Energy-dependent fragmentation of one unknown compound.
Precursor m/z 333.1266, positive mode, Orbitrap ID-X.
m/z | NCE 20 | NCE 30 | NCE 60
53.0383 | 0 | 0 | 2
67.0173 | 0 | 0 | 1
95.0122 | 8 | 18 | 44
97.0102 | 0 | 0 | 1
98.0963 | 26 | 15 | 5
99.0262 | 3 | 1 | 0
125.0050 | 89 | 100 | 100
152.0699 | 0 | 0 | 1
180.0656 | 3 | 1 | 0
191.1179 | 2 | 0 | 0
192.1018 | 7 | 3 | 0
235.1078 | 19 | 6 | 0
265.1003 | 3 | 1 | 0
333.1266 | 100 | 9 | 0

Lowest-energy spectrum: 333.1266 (C17H21N2O3S+) on top. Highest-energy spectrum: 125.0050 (C6H5OS+) on top.
{"adduct": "[M+H]+", "fragments": "235.1078 C12H15N2O3+; 125.0050 C6H5OS+; 98.0963 C6H12N+; 95.0122 C5H3O2+", "formula": "C17H20N2O3S", "smiles": "Cc1csc(C(=O)NCC2CCN(C(=O)c3ccoc3)CC2)c1"}
